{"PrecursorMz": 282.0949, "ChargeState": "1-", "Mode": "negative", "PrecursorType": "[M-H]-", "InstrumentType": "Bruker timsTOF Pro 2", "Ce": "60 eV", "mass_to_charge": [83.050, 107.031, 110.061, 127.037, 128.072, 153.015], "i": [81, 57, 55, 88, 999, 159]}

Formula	C14H15F2NO3
Smiles	O=C(Cc1ccc(F)c(F)c1)NC1CCCC1C(=O)O
